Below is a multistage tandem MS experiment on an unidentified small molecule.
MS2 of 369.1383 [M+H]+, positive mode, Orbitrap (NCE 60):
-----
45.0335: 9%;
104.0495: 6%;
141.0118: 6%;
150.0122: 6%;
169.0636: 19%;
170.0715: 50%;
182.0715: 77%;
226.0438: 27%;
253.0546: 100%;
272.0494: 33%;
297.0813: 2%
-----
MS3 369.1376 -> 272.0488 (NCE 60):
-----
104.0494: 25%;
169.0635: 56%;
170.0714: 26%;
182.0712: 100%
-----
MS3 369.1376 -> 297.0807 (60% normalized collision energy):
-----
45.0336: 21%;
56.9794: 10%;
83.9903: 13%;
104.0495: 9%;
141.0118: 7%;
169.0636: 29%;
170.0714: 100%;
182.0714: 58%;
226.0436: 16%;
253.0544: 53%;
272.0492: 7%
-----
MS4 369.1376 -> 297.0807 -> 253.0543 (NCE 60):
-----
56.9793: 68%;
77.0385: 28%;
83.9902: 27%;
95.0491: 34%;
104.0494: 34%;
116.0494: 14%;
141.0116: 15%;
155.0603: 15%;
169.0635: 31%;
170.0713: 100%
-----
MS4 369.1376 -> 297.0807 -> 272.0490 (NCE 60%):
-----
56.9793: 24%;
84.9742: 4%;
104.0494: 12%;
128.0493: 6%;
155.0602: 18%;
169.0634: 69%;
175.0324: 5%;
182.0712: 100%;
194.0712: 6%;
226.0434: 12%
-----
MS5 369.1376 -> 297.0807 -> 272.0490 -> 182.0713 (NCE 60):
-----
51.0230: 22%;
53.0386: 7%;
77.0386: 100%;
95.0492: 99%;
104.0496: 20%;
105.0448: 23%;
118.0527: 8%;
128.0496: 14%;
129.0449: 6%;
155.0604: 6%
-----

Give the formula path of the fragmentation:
C19H21N4O2S+ -(C6H11N)-> C13H10N3O2S+
C19H21N4O2S+ -(C4H8O)-> C15H13N4OS+ -(C2H4O)-> C13H9N4S+
FORMULA: C19H20N4O2S
SMILES: CC1(C)COCCN1C(=O)c1csc(-c2cnn(-c3ccccc3)c2)n1
